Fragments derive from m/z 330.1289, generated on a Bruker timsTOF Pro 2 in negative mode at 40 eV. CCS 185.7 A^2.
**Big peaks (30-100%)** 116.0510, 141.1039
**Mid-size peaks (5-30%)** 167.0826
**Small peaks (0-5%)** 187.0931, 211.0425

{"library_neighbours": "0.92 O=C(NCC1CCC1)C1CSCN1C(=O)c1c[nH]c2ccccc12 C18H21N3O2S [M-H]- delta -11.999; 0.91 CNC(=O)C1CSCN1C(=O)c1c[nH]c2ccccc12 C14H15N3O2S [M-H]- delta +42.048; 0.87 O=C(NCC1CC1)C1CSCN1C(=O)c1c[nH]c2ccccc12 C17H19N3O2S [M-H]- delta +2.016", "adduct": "[M-H]-", "formula": "C17H21N3O2S", "fragments": "167.0826 C8H11N2O2-; 141.1039 C7H13N2O-; 116.0510 C8H6N-", "smiles": "CC(C)CNC(=O)C1CSCN1C(=O)c1c[nH]c2ccccc12", "name": "3-(1H-indole-3-carbonyl)-N-(2-methylpropyl)-1,3-thiazolidine-4-carboxamide"}
